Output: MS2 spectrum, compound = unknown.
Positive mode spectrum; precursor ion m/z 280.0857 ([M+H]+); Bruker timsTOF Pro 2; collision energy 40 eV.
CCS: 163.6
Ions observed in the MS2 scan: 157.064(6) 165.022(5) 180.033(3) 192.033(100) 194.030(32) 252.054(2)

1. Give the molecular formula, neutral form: C13H14ClN3O2
2. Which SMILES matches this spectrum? CCOC(=O)CCNc1ncnc2cc(Cl)ccc12
